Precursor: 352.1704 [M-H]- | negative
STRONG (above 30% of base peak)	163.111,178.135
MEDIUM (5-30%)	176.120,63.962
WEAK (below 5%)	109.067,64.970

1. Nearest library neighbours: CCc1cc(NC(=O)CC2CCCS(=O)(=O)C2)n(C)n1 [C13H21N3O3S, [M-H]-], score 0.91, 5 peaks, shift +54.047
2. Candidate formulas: C17H27N3O3S (+1.0 ppm), C15H29FNO5P (+2.7 ppm), C12H25F2N7OS (-9.2 ppm), C14H23N7O4 (-9.8 ppm); 42 CHNOPSFCl formulas within 10 ppm
3. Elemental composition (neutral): C17H27N3O3S
4. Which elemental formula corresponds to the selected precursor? C17H26N3O3S-
5. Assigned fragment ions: 178.135 C10H16N3-, 176.120 C10H14N3-, 63.962 O2S-
6. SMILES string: C1C(CC(=O)Nc2cc(C3CCCCC3)nn2C)CCCS1(=O)=O
7. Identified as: N-(3-cyclohexyl-1-methyl-1H-pyrazol-5-yl)-2-(1,1-dioxo-1lambda6-thian-3-yl)acetamide
8. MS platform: Bruker timsTOF Pro 2
9. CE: 60 eV
10. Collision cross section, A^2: 196.6
